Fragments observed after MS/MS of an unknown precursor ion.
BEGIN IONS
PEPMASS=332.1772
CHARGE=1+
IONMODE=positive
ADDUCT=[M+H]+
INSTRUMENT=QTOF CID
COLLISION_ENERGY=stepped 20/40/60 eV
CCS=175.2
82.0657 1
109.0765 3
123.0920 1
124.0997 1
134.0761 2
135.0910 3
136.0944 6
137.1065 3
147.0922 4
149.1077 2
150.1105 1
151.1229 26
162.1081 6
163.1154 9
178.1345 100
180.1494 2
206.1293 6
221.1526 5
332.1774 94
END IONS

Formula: C18H22FN3O2
Groups: amide; benzene ring; imidazole; aryl fluoride
Smiles: CC(C)c1nc2c(n1C)CCN(C(=O)COc1ccc(F)cc1)C2
